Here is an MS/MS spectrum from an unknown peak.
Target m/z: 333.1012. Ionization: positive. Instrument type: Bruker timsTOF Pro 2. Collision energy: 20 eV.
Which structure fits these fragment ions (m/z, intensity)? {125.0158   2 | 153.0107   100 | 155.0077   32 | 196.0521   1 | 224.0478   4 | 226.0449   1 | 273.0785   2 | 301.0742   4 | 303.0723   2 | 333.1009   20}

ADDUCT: [M+H]+
NEUTRAL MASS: 332.0928
PRECURSOR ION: C17H18ClN2O3+
FRAGMENTS: 301.0742 C16H14ClN2O2+, 224.0478 C11H11ClNO2+, 153.0107 C8H6ClO+
NEUTRAL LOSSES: CH4O (methanol) to 301.0742
DIAGNOSTIC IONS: 125.0158 = chlorobenzyl
FORMULA: C17H17ClN2O3
RDBE: 10
GROUPS: ester, amide, methoxy, benzene ring, pyridine, aryl chloride
SMILES: COC(=O)CN(C(=O)c1cc(C)cc(Cl)c1)c1cccc(C)n1
